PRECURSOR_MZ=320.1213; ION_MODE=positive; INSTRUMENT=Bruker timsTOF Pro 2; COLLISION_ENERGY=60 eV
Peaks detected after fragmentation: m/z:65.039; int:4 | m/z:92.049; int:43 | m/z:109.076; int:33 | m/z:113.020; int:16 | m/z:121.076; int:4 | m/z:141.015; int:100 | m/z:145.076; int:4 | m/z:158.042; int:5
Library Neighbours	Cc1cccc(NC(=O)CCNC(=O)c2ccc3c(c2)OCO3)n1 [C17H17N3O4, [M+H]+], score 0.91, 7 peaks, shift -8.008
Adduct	[M+H]+
Formula	C16H15F2N3O2
Fragments	141.015 C7H3F2O+, 109.076 C6H9N2+, 92.049 C6H6N+
Smiles	Cc1ccc(NC(=O)CCNC(=O)c2c(F)cccc2F)nc1
